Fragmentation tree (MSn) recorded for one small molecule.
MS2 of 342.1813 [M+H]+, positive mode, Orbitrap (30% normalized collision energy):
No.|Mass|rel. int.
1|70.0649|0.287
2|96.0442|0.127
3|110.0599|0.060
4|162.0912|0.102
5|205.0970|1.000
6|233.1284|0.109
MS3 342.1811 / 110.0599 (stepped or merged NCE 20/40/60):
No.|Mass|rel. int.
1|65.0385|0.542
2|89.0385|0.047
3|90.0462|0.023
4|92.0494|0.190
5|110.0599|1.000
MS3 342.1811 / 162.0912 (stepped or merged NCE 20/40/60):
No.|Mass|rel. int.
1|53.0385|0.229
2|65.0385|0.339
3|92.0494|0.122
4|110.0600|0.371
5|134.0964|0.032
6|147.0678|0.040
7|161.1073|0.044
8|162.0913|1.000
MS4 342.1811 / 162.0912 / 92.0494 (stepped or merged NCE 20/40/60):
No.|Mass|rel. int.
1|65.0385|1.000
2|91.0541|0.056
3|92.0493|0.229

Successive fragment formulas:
C19H24N3O3+, minus C13H16N2O2 gives C6H8NO+
C19H24N3O3+, minus C9H12N2O2 gives C10H12NO+, minus C4H6O gives C6H6N+
{"formula": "C19H23N3O3", "smiles": "CCOc1ccccc1NC(=O)N1CCC(Oc2ccc(C)cn2)C1"}
